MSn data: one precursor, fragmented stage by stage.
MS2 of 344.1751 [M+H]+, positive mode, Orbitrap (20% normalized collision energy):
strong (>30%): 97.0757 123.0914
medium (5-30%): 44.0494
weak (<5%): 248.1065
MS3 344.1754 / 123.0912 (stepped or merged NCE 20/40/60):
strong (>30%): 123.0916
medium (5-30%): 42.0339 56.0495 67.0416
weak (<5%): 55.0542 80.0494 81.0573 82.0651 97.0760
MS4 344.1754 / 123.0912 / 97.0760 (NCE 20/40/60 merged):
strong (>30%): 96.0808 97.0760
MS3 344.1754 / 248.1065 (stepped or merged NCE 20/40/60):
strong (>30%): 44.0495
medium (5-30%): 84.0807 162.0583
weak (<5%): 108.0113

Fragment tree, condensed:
C14H26N5O3S+, minus C7H15N3O3S gives C7H11N2+, minus C2H2 gives C5H9N2+
C14H26N5O3S+, minus C5H8N2 gives C9H18N3O3S+
{"formula": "C14H25N5O3S", "smiles": "Cc1c(C(C)NC(=O)NC2CCN(S(C)(=O)=O)CC2)cnn1C"}
